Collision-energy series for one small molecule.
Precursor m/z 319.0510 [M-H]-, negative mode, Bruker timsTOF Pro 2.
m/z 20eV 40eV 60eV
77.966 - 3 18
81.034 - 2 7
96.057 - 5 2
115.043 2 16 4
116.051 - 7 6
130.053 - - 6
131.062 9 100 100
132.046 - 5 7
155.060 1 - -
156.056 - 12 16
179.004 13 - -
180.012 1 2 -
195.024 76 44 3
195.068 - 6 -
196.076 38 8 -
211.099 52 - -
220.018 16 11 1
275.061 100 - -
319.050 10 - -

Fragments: 275.061 C12H11N4O2S-; 195.024 C8H7N2O2S-; 115.043 C8H5N-; 77.966 NO2S-
Formula: C13H12N4O4S
Smiles: Cc1cccc(S(=O)(=O)Nc2cc(C(=O)O)n(C)n2)c1C#N
